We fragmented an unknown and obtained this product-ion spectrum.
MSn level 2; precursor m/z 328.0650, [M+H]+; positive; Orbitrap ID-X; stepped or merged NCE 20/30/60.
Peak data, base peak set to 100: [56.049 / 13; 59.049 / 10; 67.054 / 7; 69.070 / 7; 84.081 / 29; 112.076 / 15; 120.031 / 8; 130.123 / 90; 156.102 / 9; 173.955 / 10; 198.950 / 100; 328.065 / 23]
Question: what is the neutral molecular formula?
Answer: C13H18BrN3O2
Question: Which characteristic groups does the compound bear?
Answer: urea, pyridine, pyrrolidine, aryl bromide
Question: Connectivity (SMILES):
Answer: c1cncc(Br)c1NC(=O)N1CCC(COCC)C1
